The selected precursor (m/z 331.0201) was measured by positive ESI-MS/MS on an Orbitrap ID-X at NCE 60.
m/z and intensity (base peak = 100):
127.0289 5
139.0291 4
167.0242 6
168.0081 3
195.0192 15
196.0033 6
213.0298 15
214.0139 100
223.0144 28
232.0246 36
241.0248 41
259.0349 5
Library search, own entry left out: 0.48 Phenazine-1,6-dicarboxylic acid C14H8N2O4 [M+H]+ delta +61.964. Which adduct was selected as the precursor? [M+H]+. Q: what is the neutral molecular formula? C14H6N2O8. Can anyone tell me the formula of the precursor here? C14H7N2O8+. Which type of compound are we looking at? Pyrroloquinolines. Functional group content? carboxylic acid, ketone, pyridine. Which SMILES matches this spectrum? O=C(O)c1cc(C(=O)O)c2c(n1)C(=O)C(=O)c1cc(C(=O)O)[nH]c1-2. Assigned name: pyrroloquinoline quinone. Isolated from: Theonella swinhoei.
